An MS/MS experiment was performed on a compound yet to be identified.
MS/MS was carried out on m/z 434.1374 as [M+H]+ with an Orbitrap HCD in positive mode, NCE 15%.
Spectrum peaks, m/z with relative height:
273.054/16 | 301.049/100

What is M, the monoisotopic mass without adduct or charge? 433.1306
Formula, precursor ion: C23H21ClN5O2+
Write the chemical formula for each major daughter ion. 301.049 C14H10ClN4O2+, 273.054 C13H10ClN4O+
Fragment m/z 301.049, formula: C14H10ClN4O2+
Which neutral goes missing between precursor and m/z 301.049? C9H11N
Elemental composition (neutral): C23H20ClN5O2
How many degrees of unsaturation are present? 16
Which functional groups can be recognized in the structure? amide, benzene ring, pyrazole, aryl chloride
Inferred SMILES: Cc1nn(CC(=O)N2CCCc3ccccc32)c(=O)c2c1cnn2-c1cccc(Cl)c1
